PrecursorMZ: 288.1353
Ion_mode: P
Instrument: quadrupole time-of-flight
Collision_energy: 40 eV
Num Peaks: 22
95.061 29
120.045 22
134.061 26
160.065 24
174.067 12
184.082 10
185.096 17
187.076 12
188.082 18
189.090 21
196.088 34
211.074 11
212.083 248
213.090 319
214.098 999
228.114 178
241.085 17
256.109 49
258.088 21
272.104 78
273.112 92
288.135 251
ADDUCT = [M+H]+
CANDIDATE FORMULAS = C10H20F3N3OS (+0.4 ppm), C15H17N3O3 (+3.6 ppm), C9H19F2N3O5 (-4.4 ppm), C10H18ClN7O (+6.6 ppm), C10H17F4N3O2 (+8.1 ppm); 28 CHNOPSFCl formulas within 10 ppm
FORMULA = C15H17N3O3
FRAGMENTS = 228.114 C13H14N3O+, 214.098 C12H12N3O+, 212.083 C12H10N3O+
SMILES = c1ccc(-c2nnc3n2CCC(C(=O)OC)C3)c(OC)c1
